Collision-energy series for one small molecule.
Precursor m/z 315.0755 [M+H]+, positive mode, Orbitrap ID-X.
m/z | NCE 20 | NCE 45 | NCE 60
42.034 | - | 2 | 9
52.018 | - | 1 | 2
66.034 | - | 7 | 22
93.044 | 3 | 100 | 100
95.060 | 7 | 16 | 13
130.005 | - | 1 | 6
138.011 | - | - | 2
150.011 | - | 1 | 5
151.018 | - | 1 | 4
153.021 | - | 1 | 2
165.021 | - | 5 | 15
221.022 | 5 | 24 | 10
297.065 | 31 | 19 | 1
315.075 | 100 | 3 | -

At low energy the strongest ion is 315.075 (C14H12ClN6O+), but at high energy 93.044 (C5H5N2+) outgrows it.
- Formula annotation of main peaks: 297.065 C14H10ClN6+; 221.022 C9H6ClN4O+; 95.060 C5H7N2+; 93.044 C5H5N2+
- Formula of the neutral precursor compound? C14H11ClN6O
- Elucidated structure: Cc1nccc(C(=O)Nc2ccn(-c3ncccc3Cl)n2)n1
